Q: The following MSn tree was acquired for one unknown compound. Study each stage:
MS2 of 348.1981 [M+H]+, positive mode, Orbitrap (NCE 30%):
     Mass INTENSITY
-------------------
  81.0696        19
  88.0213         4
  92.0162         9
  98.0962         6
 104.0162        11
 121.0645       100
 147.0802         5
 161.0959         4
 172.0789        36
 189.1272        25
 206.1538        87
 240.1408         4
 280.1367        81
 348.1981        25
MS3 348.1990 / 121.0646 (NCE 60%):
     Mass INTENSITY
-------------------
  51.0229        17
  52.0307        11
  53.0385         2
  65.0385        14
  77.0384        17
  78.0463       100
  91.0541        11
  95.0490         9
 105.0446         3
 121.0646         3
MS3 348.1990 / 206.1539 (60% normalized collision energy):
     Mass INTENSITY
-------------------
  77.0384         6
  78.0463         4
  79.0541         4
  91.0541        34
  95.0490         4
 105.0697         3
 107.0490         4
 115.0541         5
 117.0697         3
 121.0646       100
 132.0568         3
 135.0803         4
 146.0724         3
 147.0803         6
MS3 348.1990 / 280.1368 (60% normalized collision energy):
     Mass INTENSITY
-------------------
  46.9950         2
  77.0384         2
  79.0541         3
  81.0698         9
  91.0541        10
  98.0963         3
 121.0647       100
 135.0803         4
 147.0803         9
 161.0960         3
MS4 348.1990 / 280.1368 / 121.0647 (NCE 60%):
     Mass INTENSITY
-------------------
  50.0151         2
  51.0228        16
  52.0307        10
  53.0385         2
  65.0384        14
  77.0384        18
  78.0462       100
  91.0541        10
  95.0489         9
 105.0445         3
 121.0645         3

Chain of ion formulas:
C20H30NO2S+, minus C12H21NOS gives C8H9O+
C20H30NO2S+, minus C7H10OS gives C13H20NO+
C20H30NO2S+, minus C5H8 gives C15H22NO2S+, minus C7H13NOS gives C8H9O+
{"formula": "C20H29NO2S", "smiles": "c1cc(OC)ccc1C1CCCCN(C(=O)CSC2CCCC2)C1"}
